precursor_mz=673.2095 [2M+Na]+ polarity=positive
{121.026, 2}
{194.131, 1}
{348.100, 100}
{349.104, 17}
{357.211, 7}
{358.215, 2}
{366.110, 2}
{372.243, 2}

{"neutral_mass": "325.1096", "formula": "C14H19N3O4S", "instrument": "Bruker timsTOF Pro 2", "collision_energy": "stepped 20/40/60 eV", "ccs": "261.8"}
